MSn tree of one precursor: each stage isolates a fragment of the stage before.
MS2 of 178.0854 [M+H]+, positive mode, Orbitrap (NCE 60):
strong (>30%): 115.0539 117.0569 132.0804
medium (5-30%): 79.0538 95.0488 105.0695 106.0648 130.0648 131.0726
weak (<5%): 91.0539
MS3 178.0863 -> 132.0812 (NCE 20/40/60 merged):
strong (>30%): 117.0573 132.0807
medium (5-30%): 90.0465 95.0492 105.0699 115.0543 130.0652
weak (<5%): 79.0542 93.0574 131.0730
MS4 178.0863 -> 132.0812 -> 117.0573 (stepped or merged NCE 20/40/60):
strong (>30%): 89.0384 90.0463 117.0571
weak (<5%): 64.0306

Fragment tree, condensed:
C10H12NO2+ -(CH2O2)-> C9H10N+ -(CH3)-> C8H7N+
- Which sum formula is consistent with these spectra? C10H11NO2
- Give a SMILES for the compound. O=C(O)C1CCNc2ccccc21
- Compound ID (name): 1,2,3,4-tetrahydroquinoline-4-carboxylic acid
